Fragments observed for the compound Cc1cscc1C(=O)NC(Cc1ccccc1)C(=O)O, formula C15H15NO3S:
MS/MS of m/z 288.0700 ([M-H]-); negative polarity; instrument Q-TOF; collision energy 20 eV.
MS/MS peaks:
[91.056,3] C7H7-|[97.012,30] C5H5S-|[118.066,6] C8H8N-|[140.018,12] C6H6NOS-|[146.061,2] C9H8NO-|[147.045,11] C9H7O2-|[153.025,3] C7H7NOS-|[210.093,4]|[244.081,37] C14H14NOS-|[288.071,100] C15H14NO3S-
